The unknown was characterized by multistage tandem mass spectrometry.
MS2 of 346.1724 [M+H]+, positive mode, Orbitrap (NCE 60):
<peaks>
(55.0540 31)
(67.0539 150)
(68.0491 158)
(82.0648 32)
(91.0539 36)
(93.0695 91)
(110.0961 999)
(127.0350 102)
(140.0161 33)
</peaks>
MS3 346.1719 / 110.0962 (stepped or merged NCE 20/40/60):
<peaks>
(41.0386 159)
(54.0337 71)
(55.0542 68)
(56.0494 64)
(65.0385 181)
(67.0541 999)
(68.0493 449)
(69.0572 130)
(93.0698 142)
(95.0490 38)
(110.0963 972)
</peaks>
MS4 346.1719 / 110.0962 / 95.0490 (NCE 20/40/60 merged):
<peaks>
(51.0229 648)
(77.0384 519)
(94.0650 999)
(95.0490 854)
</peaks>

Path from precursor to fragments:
C19H22F2N3O+, minus C12H10F2N2O gives C7H12N+
Which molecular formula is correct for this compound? C19H21F2N3O
Molecular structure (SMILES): n1cc(C)cn1C1CC2CCC(C1)N2C(=O)Cc1ccc(F)cc1F
